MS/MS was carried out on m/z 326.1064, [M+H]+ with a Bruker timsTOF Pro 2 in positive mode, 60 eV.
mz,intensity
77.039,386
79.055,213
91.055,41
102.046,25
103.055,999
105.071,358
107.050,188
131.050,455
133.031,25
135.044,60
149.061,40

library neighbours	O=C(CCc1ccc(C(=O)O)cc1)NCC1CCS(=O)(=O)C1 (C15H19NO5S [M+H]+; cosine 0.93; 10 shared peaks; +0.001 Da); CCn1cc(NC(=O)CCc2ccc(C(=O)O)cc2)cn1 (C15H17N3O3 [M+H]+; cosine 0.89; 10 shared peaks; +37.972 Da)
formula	C15H19NO5S
precursor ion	C15H20NO5S+
fragments	131.050 C9H7O+; 103.055 C8H7+; 77.039 C6H5+
diagnostic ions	91.055 = benzyl/tropylium; 77.039 = phenyl
smiles	CC1(NC(=O)CCc2ccc(C(=O)O)cc2)CCS(=O)(=O)C1
name	4-{2-[(3-methyl-1,1-dioxo-1lambda6-thiolan-3-yl)carbamoyl]ethyl}benzoic acid
